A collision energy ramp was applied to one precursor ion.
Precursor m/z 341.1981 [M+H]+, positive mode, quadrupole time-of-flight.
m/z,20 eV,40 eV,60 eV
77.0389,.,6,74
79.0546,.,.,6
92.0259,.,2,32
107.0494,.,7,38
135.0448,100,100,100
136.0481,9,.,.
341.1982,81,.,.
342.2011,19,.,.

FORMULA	C19H24N4O2
SMILES	COc1ccc(C(=O)N2CCCN(c3nc(C)cnc3C)CC2)cc1
